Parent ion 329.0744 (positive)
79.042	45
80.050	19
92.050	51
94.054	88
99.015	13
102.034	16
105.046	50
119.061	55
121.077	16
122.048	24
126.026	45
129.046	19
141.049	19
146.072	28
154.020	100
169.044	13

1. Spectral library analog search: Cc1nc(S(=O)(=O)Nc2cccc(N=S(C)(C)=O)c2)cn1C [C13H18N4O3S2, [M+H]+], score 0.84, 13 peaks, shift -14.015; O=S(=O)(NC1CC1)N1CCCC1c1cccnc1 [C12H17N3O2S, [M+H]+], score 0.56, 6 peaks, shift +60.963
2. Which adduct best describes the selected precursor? [M+H]+
3. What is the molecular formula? C12H16N4O3S2
4. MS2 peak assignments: 169.044 C7H9N2OS+; 141.049 C6H9N2S+; 92.050 C6H6N+
5. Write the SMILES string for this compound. c1nc(C)[nH]c1S(=O)(=O)Nc1cccc(N=S(C)(C)=O)c1
6. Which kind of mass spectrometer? Bruker timsTOF Pro 2
7. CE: 60 eV
8. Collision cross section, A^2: 169.0
